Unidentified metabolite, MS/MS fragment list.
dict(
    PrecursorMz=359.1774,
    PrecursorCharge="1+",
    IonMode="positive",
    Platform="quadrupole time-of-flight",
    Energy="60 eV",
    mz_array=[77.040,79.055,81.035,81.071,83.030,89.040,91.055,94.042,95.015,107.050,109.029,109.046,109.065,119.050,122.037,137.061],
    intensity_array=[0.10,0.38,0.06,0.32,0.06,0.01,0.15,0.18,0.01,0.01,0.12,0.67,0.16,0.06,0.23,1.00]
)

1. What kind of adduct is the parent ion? [M+H]+
2. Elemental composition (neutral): C20H23FN2O3
3. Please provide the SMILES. CC(C)c1occc1C(=O)N1CCN(C(=O)Cc2ccccc2F)CC1
